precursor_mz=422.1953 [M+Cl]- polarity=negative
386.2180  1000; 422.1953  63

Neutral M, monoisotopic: 387.2270. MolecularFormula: C20H29N5O3. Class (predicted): Piperazines. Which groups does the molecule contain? methoxy; tertiary amine; aniline nitrogen; benzene ring; piperazine; pyrimidine. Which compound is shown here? urapidil. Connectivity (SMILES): COc1ccccc1N1CCN(CCCNc2cc(=O)n(C)c(=O)n2C)CC1. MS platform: Orbitrap ID-X. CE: NCE 15%.
